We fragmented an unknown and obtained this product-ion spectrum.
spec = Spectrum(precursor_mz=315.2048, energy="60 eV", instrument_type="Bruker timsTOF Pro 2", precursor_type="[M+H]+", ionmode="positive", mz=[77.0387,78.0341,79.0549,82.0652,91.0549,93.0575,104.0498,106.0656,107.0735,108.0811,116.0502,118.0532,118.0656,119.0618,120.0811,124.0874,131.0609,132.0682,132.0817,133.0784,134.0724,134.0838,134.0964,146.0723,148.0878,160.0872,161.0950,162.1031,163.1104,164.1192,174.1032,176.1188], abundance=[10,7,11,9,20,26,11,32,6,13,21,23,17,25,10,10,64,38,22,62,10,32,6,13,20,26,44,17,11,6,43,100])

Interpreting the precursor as [M+H]+ gives M = 315.2048 - 1.0073, i.e. 314.1975 Da.
Of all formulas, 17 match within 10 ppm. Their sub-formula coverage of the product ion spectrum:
C12H23FN8O -1.2 ppm, 78%
C17H25F3N2 +1.7 ppm, 42%
C15H22N8 +2.5 ppm, 92%
C19H26N2O2 -6.1 ppm, 59%
C12H26N8S -8.2 ppm, 70%
Most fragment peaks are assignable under C15H22N8, so it is kept (+2.5 ppm, RDBE 9).
Product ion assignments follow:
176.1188 C10H14N3+, loss of C5H9N5
174.1032 C10H12N3+, loss of C5H11N5
161.0950 C9H11N3+, loss of C6H12N5
133.0784 C8H9N2+, loss of C7H14N6
131.0609 C8H7N2+, loss of C7H16N6
Rough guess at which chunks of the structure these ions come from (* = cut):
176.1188 *CCCC(*)c1ccc(N(C)C)nn1
174.1032 *CCCC(*)c1ccc(N(C)C)nn1
161.0950 *CN1CCCC1c1ccc(*)nn1
The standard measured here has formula C15H22N8 and structure CN(C)c1ccc(C2CCCN2Cc2nnnn2C2CC2)nn1.
